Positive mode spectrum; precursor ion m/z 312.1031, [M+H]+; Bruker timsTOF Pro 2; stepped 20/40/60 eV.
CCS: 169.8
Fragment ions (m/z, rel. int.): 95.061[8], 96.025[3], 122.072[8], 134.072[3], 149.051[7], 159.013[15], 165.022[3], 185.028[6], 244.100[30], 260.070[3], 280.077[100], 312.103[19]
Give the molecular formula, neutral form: C13H15ClFN5O
Which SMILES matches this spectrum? COCc1nc2n(n1)CC(Nc1c(F)cncc1Cl)CC2
